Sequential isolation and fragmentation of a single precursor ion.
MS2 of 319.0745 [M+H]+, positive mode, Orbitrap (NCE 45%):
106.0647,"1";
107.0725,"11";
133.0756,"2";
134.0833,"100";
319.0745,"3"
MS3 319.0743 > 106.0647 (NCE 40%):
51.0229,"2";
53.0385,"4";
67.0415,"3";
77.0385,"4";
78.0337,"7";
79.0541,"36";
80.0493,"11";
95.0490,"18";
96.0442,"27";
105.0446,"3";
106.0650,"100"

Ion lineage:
C15H15N2O4S+ -(C8H7NO4S)-> C7H8N+
1. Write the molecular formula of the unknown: C15H14N2O4S
2. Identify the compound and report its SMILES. O=S(=O)(Nc1cnc2c(c1)CCC2)c1cccc2c1OCO2
